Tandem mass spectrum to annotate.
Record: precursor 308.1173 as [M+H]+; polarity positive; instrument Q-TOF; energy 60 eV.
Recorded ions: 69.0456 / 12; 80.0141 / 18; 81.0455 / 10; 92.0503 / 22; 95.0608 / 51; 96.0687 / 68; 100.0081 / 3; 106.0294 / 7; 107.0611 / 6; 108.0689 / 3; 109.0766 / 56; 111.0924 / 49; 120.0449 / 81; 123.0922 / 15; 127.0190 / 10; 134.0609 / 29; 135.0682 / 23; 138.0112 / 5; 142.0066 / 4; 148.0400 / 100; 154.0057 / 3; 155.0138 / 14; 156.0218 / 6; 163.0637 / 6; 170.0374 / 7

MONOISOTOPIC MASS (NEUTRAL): 307.1088. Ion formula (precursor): C15H19ClN3O2+. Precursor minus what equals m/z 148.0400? C7H13ClN2. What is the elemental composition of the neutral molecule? C15H18ClN3O2. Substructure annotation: amide, methoxy, benzene ring, imidazole, aryl chloride. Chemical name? N-(3-chloro-4-methoxyphenyl)-2-[2-(propan-2-yl)-1H-imidazol-1-yl]acetamide. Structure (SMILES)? n1(CC(=O)Nc2ccc(OC)c(Cl)c2)ccnc1C(C)C.
